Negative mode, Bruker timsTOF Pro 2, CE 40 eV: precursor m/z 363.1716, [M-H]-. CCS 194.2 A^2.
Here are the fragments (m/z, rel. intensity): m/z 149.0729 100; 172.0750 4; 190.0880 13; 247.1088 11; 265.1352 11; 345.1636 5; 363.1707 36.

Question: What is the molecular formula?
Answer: C22H24N2O3
Question: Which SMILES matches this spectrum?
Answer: CN(C(=O)c1cccc(NC(=O)C2CCCO2)c1)C1CCc2ccccc21
